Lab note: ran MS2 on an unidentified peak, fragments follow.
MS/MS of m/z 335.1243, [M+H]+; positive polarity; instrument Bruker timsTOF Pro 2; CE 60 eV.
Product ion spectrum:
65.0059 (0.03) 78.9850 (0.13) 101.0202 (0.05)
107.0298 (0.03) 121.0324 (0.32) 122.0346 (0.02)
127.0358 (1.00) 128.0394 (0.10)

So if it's [M+H]+, the molecule itself is 335.1243 - 1.0073 = 334.1170 Da.
78 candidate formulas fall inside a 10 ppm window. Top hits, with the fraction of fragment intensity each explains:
C16H24ClFO2S +0.2 ppm, 97%
C15H24FO3PS +0.7 ppm, 97%
C14H20F2N2O3S +2.3 ppm, 100%
C14H23FN2O2S2 -4.4 ppm, 97%
C14H20F2N2O3S is favoured by the fragmentation data (+2.3 ppm; RDBE 5).
Peak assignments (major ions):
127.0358 C7H5F2+, loss of C7H16N2O3S
121.0324 C4H9O2S+, loss of C10H12F2N2O
78.9850 CH3O2S+, loss of C13H18F2N2O
Substructures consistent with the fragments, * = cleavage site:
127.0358 *C(*)c1cc(F)ccc1F
121.0324 *CCCS(C)(=O)=O
78.9850 *S(C)(=O)=O
In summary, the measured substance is CCC(NC(=O)NCCCS(C)(=O)=O)c1cc(F)ccc1F, of composition C14H20F2N2O3S.
